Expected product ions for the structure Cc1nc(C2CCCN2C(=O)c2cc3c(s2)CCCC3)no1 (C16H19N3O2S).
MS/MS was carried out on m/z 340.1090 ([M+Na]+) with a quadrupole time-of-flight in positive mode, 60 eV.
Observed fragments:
- 165.0368 (100)
- 137.0429 (5)
- 137.0066 (9)
- 109.0112 (4)
- 106.0633 (3)
- 97.0114 (3)
- 93.0706 (8)
- 91.0549 (3)
- 77.0394 (5)
Ion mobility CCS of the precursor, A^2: 187.7
